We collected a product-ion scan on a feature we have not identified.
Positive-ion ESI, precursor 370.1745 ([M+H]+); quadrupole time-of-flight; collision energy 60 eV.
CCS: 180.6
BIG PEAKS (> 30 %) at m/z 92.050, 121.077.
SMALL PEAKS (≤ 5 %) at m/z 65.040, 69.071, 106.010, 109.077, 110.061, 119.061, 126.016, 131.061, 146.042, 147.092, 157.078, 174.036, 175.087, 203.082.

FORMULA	C18H22F3N3O2
SMILES	CC(C1CC1)N(CC(F)(F)F)C(=O)C1CC(=O)N(Cc2ccccn2)C1
